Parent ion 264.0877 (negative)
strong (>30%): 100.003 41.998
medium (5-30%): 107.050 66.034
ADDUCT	[M-H]-
FORMULA	C13H15NO5
FRAGMENTS	107.050 C7H7O-, 100.003 C3H2NO3-, 41.998 CNO-
DIAGNOSTIC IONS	41.998 = cyanate
RDBE	7
SMILES	O=C(O)C1C(O)CCN1C(=O)OCc1ccccc1
INSTRUMENT	Orbitrap ID-X
COLLISION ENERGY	60% (normalized)
